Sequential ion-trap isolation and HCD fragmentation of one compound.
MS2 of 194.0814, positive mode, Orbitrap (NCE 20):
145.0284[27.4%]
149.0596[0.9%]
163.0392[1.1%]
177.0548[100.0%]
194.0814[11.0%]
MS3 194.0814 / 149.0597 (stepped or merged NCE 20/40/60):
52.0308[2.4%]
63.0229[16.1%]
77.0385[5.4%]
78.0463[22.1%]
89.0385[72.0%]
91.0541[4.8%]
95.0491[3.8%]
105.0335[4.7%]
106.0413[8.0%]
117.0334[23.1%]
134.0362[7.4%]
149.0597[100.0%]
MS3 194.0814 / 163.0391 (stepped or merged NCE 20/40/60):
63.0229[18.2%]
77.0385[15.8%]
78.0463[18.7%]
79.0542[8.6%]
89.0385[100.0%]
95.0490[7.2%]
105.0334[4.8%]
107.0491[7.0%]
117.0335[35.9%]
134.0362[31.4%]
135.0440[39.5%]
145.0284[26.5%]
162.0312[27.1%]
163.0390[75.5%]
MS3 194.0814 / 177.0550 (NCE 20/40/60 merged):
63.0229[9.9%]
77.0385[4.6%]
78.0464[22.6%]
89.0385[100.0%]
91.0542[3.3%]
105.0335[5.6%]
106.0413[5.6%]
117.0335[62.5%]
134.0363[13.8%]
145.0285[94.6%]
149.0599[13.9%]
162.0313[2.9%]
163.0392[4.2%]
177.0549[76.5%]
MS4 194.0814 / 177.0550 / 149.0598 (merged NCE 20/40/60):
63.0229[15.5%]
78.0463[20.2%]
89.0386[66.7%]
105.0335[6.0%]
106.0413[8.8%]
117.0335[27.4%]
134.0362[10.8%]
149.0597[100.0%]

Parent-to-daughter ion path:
C10H12NO3+, minus CH3NO gives C9H9O2+
C10H12NO3+, minus CH5N gives C9H7O3+
C10H12NO3+, minus H3N gives C10H9O3+, minus CO gives C9H9O2+
Determine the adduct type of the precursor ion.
[M+H]+
Candidate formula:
C10H11NO3
What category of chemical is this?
Phenylpropanoids and polyketides > Cinnamic acids and derivatives > Hydroxycinnamic acids and derivatives
Any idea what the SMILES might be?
COc1cc(C=CC(N)=O)ccc1O
What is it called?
Ferulamide
